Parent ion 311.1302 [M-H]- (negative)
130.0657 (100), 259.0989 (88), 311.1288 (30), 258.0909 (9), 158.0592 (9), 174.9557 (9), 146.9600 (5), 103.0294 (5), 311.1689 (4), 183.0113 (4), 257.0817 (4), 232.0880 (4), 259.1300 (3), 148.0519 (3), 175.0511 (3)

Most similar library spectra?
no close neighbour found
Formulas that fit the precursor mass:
C17H25FS2 (-2.2 ppm), C17H17FN4O (-3.7 ppm), C10H22FN4O4P (+3.9 ppm), C19H20O4 (+4.2 ppm), C9H19ClF2N8 (-4.6 ppm); 20 CHNOPSFCl formulas within 5 ppm
Which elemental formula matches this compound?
C17H17FN4O
What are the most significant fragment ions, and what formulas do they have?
257.0817 C16H9N4-; 158.0592 C8H6N4-; 130.0657 C9H8N-
Output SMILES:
COC(C)(CNc1ncnc2ncccc12)c1ccccc1F
Instrument:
Orbitrap ID-X
Energy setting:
NCE 20/30/60 merged
